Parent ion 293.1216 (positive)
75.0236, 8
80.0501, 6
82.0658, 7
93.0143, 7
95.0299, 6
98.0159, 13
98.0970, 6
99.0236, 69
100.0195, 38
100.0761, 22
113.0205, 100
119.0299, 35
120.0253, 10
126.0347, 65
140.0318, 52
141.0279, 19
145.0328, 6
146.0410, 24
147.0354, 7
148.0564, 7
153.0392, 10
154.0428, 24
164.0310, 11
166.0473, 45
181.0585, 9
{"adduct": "[M+H]+", "formula": "C14H14F2N4O", "fragments": "147.0354 C8H4FN2+, 113.0205 C6H3F2+, 100.0761 C5H10NO+, 82.0658 C5H8N+", "groups": "lactam; benzene ring; aryl fluoride", "smiles": "O=C1CCCCN1Cc1cn(-c2cccc(F)c2F)nn1", "instrument": "Bruker timsTOF Pro 2", "collision_energy": "60 eV", "ccs": "163.8"}
